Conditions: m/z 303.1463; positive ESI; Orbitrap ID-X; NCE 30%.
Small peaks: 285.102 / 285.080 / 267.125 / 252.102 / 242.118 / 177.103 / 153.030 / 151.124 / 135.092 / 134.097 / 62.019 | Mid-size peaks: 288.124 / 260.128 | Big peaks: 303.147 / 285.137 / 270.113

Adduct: [M+H]+. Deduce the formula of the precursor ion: C15H19N4O3+. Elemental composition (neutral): C15H18N4O3. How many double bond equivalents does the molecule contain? 9. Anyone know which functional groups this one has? carboxylic acid; amide; aniline nitrogen; benzene ring; pyrazole. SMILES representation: Cc1c(NC(=O)c2c(C(=O)O)cnn2C)cccc1N(C)C.
